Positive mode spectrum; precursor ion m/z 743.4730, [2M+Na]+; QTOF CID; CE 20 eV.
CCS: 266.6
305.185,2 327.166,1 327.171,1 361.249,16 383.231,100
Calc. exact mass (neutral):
360.2413
Composition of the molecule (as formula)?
C21H32N2O3
Major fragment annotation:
383.231 C21H32N2NaO3+
Determine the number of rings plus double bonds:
7
Which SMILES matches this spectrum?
C1(C)(CNC(=O)OC(C)(C)C)CN(C(=O)Cc2cccc(C)c2)CC1C
